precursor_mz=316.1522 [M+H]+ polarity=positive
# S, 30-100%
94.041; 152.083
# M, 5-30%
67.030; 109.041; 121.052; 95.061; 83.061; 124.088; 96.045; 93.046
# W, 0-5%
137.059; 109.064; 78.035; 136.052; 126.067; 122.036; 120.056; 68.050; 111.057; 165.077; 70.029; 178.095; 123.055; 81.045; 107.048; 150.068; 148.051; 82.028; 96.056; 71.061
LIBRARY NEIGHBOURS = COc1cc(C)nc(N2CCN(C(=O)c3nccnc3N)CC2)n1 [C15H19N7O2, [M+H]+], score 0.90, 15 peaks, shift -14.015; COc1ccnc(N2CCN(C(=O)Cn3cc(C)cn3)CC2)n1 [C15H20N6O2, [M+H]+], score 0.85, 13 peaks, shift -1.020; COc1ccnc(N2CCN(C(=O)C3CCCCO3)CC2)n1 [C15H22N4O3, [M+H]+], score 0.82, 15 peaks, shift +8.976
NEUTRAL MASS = 315.1444
CANDIDATE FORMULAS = C14H17N7O2 (+1.7 ppm), C9H17F4N7O (+5.9 ppm), C15H26NO2PS (+8.7 ppm), C8H22ClN7O4 (+8.7 ppm), C11H27ClN3O3P (-9.3 ppm); 37 CHNOPSFCl formulas within 10 ppm
FORMULA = C14H17N7O2
FRAGMENTS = 152.083 C7H10N3O+, 94.041 C4H4N3+, 67.030 C3H3N2+
NAME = 3-[4-(4-methoxypyrimidin-2-yl)piperazine-1-carbonyl]pyrazin-2-amine
SMILES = COc1ccnc(N2CCN(C(=O)c3nccnc3N)CC2)n1
INSTRUMENT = Bruker timsTOF Pro 2
COLLISION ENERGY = 60 eV
CCS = 169.2
